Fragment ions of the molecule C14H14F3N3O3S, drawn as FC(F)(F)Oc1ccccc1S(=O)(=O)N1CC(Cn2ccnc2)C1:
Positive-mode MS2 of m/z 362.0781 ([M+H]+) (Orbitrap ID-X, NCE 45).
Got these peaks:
Tall [> 30 %]: 69.0445 [C3H5N2+] 109.0758 [C6H9N2+] 123.0351 224.9827 [C7H4F3O3S+] 362.0777 [C14H15F3N3O3S+]. Medium [5–30 %]: 68.0492 [C4H6N+] 107.0602 [C6H7N2+] 108.0680 [C6H8N2+] 111.0238 113.0395 158.0172 158.9908.
